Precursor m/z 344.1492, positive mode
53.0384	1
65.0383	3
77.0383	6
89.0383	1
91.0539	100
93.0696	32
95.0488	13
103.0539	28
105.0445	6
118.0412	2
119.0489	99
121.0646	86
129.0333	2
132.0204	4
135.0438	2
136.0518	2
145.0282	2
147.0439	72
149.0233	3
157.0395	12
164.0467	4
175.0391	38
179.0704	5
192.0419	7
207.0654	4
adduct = [M+H]+
candidate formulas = C19H21NO5 (-0.1 ppm), C12H21N7O3S (-2.1 ppm), C12H18F5N5O (-3.6 ppm), C12H18FN7O4 (+4.4 ppm); 27 CHNOPSFCl formulas within 5 ppm
formula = C19H21NO5
fragments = 175.0391 C10H7O3+; 147.0439 C9H7O2+; 121.0646 C8H9O+; 119.0489 C8H7O+; 103.0539 C8H7+; 95.0488 C6H7O+; 93.0696 C7H9+; 91.0539 C7H7+
smiles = COc1cc(C=CC(=O)NCCc2ccc(O)cc2)cc(OC)c1O
name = N-Trans-Sinapoyltyramine
reported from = Raphanus sativus, Lindera glauca
instrument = Orbitrap ID-X
collision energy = 60% (normalized)
